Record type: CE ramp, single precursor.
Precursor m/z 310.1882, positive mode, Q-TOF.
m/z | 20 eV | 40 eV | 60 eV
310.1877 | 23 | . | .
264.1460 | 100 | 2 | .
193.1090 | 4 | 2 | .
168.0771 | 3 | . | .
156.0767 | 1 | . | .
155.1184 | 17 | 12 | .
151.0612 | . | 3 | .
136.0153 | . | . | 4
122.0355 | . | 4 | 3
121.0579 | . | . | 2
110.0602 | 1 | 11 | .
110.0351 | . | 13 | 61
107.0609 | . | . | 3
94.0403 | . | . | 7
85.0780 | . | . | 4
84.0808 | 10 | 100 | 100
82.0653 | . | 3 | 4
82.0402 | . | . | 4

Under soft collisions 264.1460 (C12H18N5O2+) leads; under hard collisions 84.0808 (C5H10N+) leads.
1. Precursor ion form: [M+H]+
2. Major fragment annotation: 264.1460 C12H18N5O2+, 155.1184 C8H15N2O+, 110.0602 C6H8NO+, 110.0351 C4H4N3O+, 84.0808 C5H10N+
3. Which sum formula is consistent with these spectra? C14H23N5O3
4. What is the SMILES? CCNC(=O)N1CCC(n2cnc(C(=O)OCC)c2N)CC1
